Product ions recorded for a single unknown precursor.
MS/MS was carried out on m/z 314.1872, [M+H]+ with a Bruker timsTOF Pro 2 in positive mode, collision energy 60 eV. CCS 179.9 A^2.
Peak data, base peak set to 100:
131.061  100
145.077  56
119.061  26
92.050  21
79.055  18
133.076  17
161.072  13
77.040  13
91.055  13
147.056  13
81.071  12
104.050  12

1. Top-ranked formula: C18H23N3O2
2. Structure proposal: O=C(Cn1c(CO)nc2ccccc21)NCCC1=CCCCC1
